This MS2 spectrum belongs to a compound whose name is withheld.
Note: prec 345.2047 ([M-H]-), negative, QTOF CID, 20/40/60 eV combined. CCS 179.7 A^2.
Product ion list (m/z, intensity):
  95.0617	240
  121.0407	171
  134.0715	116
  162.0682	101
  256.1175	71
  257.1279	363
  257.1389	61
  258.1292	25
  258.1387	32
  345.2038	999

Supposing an [M-H]- ion, M works out to 345.2047 + 1.0073 = 346.2120 Da.
Within 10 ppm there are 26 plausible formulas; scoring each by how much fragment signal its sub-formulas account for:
C17H26N6O2 +0.7 ppm, 98%
C12H27ClN10 +3.2 ppm, 87%
C15H25F3N6 +7.8 ppm, 95%
Coverage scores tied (C17H26N6O2, C15H25F3N6); formula set to C17H26N6O2 (+0.7 ppm, RDBE 8).
Reading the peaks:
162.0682 C8H8N3O-, loss of C9H17N3O
134.0715 C7H8N3-, loss of C10H17N3O2
121.0407 C6H5N2O-, loss of C11H20N4O
95.0617 C5H7N2-, loss of C12H18N4O2
Portions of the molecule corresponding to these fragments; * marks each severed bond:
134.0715 *C(c1nccn1C)N(*)CC
121.0407 *C(=O)Cc1cc(C)[nH]n1
95.0617 *Cc1cc(C)[nH]n1
Hence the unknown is CCN1CCOC(CNC(=O)Cc2cc(C)[nH]n2)C1c1nccn1C, corresponding to C17H26N6O2.
